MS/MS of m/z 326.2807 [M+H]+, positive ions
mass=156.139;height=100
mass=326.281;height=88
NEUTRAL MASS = 325.2729
CANDIDATE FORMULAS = C18H35N3O2 (+1.5 ppm), C11H32FN9O (+6.3 ppm), C16H34F3N3 (+9.0 ppm), C14H31N9 (+9.8 ppm); 5 CHNOPSFCl formulas within 10 ppm
FORMULA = C18H35N3O2
FRAGMENTS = 156.139 C9H18NO+
SMILES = CCC1CCCCN1C(=O)CNCC1CCN(CC(C)O)CC1
NAME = 1-(2-ethylpiperidin-1-yl)-2-({[1-(2-hydroxypropyl)piperidin-4-yl]methyl}amino)ethan-1-one
INSTRUMENT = Bruker timsTOF Pro 2
COLLISION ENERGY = 20 eV
CCS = 179.2
